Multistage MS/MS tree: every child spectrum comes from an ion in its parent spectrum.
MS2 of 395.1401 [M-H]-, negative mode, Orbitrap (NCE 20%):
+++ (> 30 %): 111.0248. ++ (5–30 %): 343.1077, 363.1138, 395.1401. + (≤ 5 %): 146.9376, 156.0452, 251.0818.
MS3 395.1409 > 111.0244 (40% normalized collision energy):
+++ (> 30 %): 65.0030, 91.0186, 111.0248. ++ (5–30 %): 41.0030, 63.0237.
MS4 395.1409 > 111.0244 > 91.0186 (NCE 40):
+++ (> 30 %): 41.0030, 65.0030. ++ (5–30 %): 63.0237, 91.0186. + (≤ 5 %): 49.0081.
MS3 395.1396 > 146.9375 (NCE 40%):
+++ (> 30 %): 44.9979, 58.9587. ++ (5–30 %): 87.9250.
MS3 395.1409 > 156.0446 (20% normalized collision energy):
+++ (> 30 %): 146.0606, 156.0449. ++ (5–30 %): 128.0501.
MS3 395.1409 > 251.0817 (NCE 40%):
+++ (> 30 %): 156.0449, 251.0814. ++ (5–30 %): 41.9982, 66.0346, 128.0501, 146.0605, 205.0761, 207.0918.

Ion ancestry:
C22H20FN2O4- -(C13H17FN2O4)-> C9H3-
C22H20FN2O4- -(C12H14FNO3)-> C10H6NO-
C22H20FN2O4- -(C7H9FO2)-> C15H11N2O2-
formula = C22H21FN2O4
smiles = COC(=O)C1CC(Oc2ccccc2F)CN1C(=O)Cc1c[nH]c2ccccc12
